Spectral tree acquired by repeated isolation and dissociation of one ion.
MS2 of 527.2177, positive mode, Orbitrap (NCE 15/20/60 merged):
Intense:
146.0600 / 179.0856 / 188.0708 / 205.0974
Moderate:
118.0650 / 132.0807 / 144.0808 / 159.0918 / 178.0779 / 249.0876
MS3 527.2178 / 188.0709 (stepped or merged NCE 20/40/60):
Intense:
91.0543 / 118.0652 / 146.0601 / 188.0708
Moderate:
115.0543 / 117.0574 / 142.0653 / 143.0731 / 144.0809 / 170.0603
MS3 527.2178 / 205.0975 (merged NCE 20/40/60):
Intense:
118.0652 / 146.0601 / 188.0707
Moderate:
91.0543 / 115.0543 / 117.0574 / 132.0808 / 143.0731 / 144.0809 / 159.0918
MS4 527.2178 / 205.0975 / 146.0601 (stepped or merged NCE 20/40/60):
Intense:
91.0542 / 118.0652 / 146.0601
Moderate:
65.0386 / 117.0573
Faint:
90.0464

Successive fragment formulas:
C31H31N2O6+, minus C20H21NO4 gives C11H10NO2+
C31H31N2O6+, minus C20H18O4 gives C11H13N2O2+, minus C2H5NO gives C9H8NO+
Q: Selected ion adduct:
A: [M+H]+
Q: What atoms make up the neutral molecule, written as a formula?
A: C31H30N2O6
Q: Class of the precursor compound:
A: Fluorenes
Q: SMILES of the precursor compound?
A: CC(C)(C)OC(=O)n1cc(CC(NC(=O)OCC2c3ccccc3-c3ccccc32)C(=O)O)c2ccccc21
Q: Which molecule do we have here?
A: Fmoc-D-Trp(Boc)-OH
